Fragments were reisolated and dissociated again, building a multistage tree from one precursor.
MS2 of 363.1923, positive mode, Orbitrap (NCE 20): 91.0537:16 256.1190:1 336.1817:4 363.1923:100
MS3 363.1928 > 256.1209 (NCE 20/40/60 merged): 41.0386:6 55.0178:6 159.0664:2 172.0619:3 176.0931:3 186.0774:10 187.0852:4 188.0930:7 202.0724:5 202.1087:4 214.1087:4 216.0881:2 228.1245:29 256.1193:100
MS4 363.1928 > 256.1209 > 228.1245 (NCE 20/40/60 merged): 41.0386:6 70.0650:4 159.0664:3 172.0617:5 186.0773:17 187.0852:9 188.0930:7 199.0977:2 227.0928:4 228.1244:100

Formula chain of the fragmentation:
C20H23N6O+ -(C7H9N)-> C13H14N5O+ -(CO)-> C12H14N5+
- Anyone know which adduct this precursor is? [M+H]+
- Based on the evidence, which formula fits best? C20H22N6O
- Suggested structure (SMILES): O=C1CC(CNc2ncnc3c2ncn3C2CC2)CN1Cc1ccccc1
